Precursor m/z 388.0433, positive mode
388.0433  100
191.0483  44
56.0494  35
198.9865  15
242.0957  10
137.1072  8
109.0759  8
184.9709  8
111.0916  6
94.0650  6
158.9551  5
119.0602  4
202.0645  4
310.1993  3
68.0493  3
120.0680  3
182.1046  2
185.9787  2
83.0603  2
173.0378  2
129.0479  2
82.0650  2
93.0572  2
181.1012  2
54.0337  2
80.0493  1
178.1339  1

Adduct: [M+H]+
Formula: C13H18BrN5O2S
Fragments: 242.0957 C10H16N3O2S+, 198.9865 C7H8BrN2+, 184.9709 C6H6BrN2+, 158.9551 C4H4BrN2+, 111.0916 C6H11N2+, 109.0759 C6H9N2+, 94.0650 C6H8N+, 56.0494 C3H6N+
Rdbe: 7
Smiles: CCn1cc(S(=O)(=O)N2CC(Cn3cc(Br)cn3)C2)nc1C
Instrument: Orbitrap ID-X, MSn scans merged into one pseudo-MS2
Collision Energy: NCE 20/40/45/60 merged
